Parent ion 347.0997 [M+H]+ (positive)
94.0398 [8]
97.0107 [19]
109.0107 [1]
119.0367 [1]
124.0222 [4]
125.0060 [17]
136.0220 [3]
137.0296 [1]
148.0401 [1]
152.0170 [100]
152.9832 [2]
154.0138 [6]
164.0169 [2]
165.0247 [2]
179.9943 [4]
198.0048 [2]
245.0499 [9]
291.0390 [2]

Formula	C16H18N4OS2
Precursor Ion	C16H19N4OS2+
Groups	thioether; thiophene; pyrazole; pyrimidine
Smiles	CC(C)(C)n1cc(-c2nc3sc4c(c3c(=O)[nH]2)CCSC4)cn1
Name	5-(1-tert-butyl-1H-pyrazol-4-yl)-8,11-dithia-4,6-diazatricyclo[7.4.0.0,2,7]trideca-1(9),2(7),5-trien-3-one
Instrument	Bruker timsTOF Pro 2
Collision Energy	60 eV
Ccs	188.2
